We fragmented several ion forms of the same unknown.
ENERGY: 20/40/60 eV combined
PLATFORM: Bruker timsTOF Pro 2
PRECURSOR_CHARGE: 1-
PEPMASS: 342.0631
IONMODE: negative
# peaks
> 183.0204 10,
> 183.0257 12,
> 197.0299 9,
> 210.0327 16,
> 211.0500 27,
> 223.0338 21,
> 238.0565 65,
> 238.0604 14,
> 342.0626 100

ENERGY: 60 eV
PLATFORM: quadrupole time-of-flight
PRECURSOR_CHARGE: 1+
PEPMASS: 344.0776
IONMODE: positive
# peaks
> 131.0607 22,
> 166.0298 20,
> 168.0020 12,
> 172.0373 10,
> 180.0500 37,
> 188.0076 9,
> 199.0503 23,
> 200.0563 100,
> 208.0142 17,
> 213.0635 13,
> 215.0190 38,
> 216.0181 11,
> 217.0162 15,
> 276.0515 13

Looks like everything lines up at 343.0704 from 342.0631 as [M-H]-, 343.0703 from 344.0776 as [M+H]+ neutral.
Molecular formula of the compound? C15H13ClF3N3O. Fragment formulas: from the [M-H]- precursor, 238.0604 C11H7F3N3-. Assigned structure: c1(C)cc(NC(=O)C2CC2)n(-c2cc(C(F)(F)F)ccc2Cl)n1.
